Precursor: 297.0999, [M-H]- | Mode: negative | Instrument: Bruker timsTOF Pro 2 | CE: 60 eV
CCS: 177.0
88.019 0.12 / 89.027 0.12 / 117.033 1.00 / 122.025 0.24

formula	C15H14N4O3
fragments	117.033 C8H5O-; 89.027 C6H3N-; 88.019 C6H2N-
rdbe	11
groups	amide, methoxy, benzene ring
smiles	n1n[nH]c2ccc(C(=O)Nc3ccc(OC)cc3OC)cc12
name	N-(2,4-dimethoxyphenyl)-1H-1,2,3-benzotriazole-5-carboxamide
